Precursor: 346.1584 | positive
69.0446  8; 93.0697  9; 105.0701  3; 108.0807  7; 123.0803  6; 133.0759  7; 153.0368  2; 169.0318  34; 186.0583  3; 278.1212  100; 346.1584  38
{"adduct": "[M+H]+", "candidate_formulas": "C18H23N3O2S (+0.1 ppm), C11H23N9S2 (-1.9 ppm), C10H27N5O4S2 (+2.0 ppm), C13H24ClN7S (+2.6 ppm), C11H20FN9OS (+4.5 ppm); 29 CHNOPSFCl formulas within 5 ppm", "formula": "C18H23N3O2S", "precursor_ion": "C18H24N3O2S+", "smiles": "Cc1ccc(S(=O)(=O)N2C3CCC2CC(n2ccnc2)C3)c(C)c1", "instrument": "Orbitrap ID-X", "collision_energy": "30% (normalized)"}
